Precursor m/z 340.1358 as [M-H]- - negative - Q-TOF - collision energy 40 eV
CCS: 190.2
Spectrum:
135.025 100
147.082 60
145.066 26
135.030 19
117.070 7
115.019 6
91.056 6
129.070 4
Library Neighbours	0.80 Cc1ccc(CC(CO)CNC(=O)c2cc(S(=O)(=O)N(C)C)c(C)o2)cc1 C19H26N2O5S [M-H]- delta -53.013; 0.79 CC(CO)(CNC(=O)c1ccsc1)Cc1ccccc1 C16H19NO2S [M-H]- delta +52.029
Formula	C20H20FNO3
Fragments	147.082 C10H11O-, 145.066 C10H9O-, 135.025 C8H4FO-, 129.070 C10H9-, 117.070 C9H9-, 115.019 C8H3O-
Groups	amide, alcohol, benzene ring, furan, aryl fluoride
Name	5-fluoro-N-{3-hydroxy-2-[(4-methylphenyl)methyl]propyl}-1-benzofuran-2-carboxamide
Smiles	C(O)C(CNC(=O)c1cc2cc(F)ccc2o1)Cc1ccc(C)cc1
